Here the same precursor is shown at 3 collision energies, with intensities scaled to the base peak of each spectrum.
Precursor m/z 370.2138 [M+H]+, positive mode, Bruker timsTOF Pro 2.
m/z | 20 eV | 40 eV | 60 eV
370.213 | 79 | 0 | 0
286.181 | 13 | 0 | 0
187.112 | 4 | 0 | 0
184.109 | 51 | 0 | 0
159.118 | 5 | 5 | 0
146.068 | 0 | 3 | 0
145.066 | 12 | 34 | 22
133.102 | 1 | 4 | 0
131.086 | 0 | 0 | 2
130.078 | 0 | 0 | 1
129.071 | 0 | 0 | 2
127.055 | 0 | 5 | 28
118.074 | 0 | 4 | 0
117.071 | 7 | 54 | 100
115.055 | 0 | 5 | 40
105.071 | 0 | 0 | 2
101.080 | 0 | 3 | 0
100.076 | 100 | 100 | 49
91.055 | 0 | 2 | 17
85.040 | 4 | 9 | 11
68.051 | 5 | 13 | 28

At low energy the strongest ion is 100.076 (C5H10NO+), but at high energy 117.071 (C9H9+) outgrows it.
{"formula": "C21H27N3O3", "smiles": "COC1CC(c2nnc(C)o2)N(C(=O)CC=Cc2ccc(C(C)C)cc2)C1"}
